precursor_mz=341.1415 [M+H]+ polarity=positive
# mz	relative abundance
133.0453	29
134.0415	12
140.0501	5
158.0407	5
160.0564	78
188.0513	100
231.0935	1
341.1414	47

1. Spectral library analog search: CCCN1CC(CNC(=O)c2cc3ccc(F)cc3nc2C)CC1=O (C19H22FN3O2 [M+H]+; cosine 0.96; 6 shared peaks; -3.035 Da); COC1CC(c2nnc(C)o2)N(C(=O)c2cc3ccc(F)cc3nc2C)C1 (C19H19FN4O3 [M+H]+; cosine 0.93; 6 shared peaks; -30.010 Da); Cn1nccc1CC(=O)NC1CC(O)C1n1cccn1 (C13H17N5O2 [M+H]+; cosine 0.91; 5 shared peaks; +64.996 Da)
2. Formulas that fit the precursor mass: C18H17FN4O2 (+2.0 ppm), C21H16N4O (+5.3 ppm), C15H23F3O3S (+6.5 ppm), C11H22F2N6S2 (+7.9 ppm); 63 CHNOPSFCl formulas within 10 ppm
3. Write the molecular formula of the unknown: C18H17FN4O2
4. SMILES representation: Cc1nc2cc(F)ccc2cc1C(=O)NC1CC(O)C1n1cccn1
5. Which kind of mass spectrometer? Bruker timsTOF Pro 2
6. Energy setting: stepped 20/40/60 eV
7. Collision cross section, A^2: 180.9
